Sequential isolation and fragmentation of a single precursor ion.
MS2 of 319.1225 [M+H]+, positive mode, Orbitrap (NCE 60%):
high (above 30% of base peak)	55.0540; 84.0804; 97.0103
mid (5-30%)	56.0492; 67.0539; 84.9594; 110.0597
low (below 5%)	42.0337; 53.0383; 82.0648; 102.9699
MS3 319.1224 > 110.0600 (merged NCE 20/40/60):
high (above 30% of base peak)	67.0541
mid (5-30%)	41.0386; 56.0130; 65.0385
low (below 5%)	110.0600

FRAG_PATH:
C15H19N4O2S+ -(C9H11N3OS)-> C6H8NO+
Q: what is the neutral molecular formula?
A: C15H18N4O2S
Q: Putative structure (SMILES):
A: c1cnc(OC2CCN(C(=O)NCc3cccs3)CC2)cn1
